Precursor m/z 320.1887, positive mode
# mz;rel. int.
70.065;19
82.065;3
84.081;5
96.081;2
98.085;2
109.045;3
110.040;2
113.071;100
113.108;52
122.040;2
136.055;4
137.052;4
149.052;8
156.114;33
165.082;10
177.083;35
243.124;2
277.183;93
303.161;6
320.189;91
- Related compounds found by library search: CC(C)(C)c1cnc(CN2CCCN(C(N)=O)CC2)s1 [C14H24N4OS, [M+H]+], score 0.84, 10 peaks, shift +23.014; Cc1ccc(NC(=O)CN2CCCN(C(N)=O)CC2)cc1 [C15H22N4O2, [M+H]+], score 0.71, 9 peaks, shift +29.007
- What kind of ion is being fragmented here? [M+H]+
- What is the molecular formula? C16H22FN5O
- MS2 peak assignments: 277.183 C15H22FN4+; 113.108 C6H13N2+; 113.071 C5H9N2O+
- Anyone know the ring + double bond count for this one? 8
- Groups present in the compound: tertiary amine; urea; benzene ring; imidazole; aryl fluoride
- Which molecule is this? 4-[(1-ethyl-5-fluoro-1H-1,3-benzodiazol-2-yl)methyl]-1,4-diazepane-1-carboxamide
- What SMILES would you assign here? CCn1c(CN2CCCN(C(N)=O)CC2)nc2cc(F)ccc21
- Instrument: Bruker timsTOF Pro 2
- Energy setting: stepped 20/40/60 eV
- CCS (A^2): 171.3
